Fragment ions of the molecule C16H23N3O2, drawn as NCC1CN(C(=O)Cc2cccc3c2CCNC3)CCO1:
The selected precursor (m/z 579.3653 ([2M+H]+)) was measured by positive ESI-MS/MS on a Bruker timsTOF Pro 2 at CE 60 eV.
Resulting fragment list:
86.0599 13
100.0759 67
117.1032 70
129.0706 100
130.0643 20
144.0801 16
146.0965 79
157.0645 27
174.0930 43
191.1179 19
212.1077 14
217.1335 15
273.1607 44
290.1861 90
